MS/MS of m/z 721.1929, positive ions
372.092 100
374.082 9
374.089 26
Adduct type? [2M+Na]+. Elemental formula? C17H20ClN3OS. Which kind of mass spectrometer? Bruker timsTOF Pro 2. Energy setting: 20/40/60 eV combined. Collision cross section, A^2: 248.2.
